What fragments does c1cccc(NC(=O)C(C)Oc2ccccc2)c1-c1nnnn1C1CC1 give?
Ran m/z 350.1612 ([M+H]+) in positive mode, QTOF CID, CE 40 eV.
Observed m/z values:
m/z 77.039 intensité 45 C6H5+
m/z 91.055 intensité 14 C7H7+
m/z 93.071 intensité 34 C7H9+
m/z 103.055 intensité 9 C8H7+
m/z 104.050 intensité 17 C7H6N+
m/z 118.060 intensité 7
m/z 119.061 intensité 26
m/z 121.065 intensité 100 C8H9O+
m/z 130.065 intensité 10 C9H8N+
m/z 131.068 intensité 12
m/z 133.064 intensité 29 C9H9O+
m/z 145.076 intensité 24
m/z 158.074 intensité 7
m/z 159.092 intensité 26
m/z 161.070 intensité 8
m/z 202.109 intensité 18 C10H12N5+
Collision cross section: 178.8
